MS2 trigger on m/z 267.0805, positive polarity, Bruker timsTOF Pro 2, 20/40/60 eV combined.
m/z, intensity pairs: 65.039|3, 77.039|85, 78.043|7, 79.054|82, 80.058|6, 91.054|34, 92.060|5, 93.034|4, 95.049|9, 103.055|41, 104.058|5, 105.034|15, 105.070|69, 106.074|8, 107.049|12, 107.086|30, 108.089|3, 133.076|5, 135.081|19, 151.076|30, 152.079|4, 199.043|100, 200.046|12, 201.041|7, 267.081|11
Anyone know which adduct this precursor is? [M+H]+. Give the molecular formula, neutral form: C12H14N2O3S. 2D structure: CCc1ccc(OC)c(S(=O)(=O)n2ccnc2)c1.
